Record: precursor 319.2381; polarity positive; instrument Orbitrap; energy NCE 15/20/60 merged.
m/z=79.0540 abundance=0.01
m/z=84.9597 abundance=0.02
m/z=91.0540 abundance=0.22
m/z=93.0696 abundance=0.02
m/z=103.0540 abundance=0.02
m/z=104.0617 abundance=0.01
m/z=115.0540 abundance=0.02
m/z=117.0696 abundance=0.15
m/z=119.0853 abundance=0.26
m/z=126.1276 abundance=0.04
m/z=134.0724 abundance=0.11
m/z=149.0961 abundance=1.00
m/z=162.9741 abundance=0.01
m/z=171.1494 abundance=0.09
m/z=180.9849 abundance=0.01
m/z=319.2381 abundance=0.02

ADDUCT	[M+H]+
NEUTRAL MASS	318.2307
FORMULA	C19H30N2O2
PRECURSOR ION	C19H31N2O2+
DIAGNOSTIC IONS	91.0540 = benzyl/tropylium
SMILES	COc1ccc(C)cc1C(C)NC(=O)C(N)CC1CCCCC1
